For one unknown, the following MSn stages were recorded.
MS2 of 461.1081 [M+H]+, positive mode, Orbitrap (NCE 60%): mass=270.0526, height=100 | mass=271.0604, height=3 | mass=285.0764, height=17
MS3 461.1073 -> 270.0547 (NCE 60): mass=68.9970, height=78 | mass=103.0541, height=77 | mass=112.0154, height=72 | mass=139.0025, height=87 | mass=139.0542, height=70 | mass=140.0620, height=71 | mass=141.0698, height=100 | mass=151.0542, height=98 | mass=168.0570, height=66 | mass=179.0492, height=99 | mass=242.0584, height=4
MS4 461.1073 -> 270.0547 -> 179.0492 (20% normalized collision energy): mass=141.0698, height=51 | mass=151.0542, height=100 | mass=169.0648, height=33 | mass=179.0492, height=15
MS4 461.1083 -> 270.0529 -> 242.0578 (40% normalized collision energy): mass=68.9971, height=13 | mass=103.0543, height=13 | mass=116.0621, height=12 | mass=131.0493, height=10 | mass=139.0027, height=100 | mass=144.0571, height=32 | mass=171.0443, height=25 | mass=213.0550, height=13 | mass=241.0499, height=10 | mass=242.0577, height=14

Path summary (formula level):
C22H21O11+ -(C7H11O6)-> C15H10O5+ -(CO)-> C14H10O4+
formula	C22H20O11
class	Phenylpropanoids and polyketides > Flavonoids > Flavonoid glycosides
smiles	COc1c(OC2OC(C(=O)O)C(O)C(O)C2O)cc(O)c2c(=O)cc(-c3ccccc3)oc12
name	Wogonoside
main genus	Scutellaria
